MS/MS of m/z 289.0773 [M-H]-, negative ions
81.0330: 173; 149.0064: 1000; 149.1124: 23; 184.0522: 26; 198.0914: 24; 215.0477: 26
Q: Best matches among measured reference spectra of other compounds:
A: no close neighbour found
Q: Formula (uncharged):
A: C13H14N4O2S
Q: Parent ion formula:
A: C13H13N4O2S-
Q: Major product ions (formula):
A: 149.0064 C8H5OS-
Q: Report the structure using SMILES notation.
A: Cn1ccc(NC(=O)c2ccccc2SCC(N)=O)n1
Q: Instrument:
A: Bruker timsTOF Pro 2
Q: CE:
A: 40 eV
Q: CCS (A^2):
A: 168.3
